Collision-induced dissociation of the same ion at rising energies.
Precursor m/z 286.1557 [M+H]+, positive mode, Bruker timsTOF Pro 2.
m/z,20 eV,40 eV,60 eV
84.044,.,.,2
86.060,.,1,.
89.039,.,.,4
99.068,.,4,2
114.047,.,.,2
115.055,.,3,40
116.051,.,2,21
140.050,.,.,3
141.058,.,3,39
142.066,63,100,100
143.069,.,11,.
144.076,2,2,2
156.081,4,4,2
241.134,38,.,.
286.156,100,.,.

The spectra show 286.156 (C16H20N3O2+) as the strongest signal at low energy, with 142.066 (C10H8N+) taking its place at high energy.
Molecular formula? C16H19N3O2. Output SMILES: CC1OCCN(Cc2cccc3cccnc23)C1C(N)=O. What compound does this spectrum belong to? (2R,3S)-2-methyl-4-[(quinolin-8-yl)methyl]morpholine-3-carboxamide.
